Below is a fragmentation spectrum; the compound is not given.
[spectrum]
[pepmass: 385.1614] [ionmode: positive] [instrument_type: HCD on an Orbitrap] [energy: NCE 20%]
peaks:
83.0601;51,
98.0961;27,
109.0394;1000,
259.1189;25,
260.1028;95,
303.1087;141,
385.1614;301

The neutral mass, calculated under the [M+H]+ assumption, is 385.1614 - 1.0073 = 384.1541 Da.
Neutral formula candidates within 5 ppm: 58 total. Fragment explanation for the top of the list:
C16H22F2N6OS -0.7 ppm, 100%
C13H21ClN10O2 +1.0 ppm, 100%
C18H20N6O4 -1.2 ppm, 100%
C12H21N10O3P +1.4 ppm, 100%
Result: C18H20N6O4 (-1.2 ppm, RDBE 12). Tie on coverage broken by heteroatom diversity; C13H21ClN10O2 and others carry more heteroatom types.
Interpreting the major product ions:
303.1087 C14H15N4O4+, loss of C4H6N2
260.1028 C13H14N3O3+, loss of C5H7N3O
109.0394 C5H5N2O+, loss of C13H16N4O3
83.0601 C4H7N2+, loss of C14H14N4O4
Verdict: Cn1cc(C(=O)NCC2CCN(C(=O)c3ncoc3-c3ccon3)CC2)cn1 (formula C18H20N6O4).
